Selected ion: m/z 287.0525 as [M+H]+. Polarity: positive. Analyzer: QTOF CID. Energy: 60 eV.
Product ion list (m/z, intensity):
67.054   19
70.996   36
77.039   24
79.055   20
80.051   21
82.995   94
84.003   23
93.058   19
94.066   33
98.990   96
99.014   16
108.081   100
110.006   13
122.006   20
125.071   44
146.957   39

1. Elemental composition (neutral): C11H14N2O3S2
2. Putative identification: N-(5-tert-butyl-1,2-oxazol-3-yl)thiophene-2-sulfonamide
3. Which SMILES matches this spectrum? CC(C)(C)c1cc(NS(=O)(=O)c2cccs2)no1
